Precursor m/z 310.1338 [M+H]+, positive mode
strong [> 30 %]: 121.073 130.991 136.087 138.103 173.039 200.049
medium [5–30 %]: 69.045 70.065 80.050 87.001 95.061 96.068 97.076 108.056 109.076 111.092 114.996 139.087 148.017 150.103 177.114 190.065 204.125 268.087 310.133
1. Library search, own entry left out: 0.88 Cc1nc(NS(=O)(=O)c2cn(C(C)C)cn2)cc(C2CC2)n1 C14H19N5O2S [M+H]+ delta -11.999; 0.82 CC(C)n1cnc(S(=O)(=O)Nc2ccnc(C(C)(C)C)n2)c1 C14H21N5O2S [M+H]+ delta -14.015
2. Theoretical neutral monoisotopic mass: 309.1259
3. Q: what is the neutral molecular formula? C13H19N5O2S
4. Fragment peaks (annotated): 200.049 C7H10N3O2S+, 138.103 C7H12N3+, 136.087 C7H10N3+
5. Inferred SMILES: CCc1cc(NS(=O)(=O)c2cn(C(C)C)cn2)nc(C)n1
6. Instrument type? Bruker timsTOF Pro 2
7. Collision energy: 40 eV
8. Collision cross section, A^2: 176.0
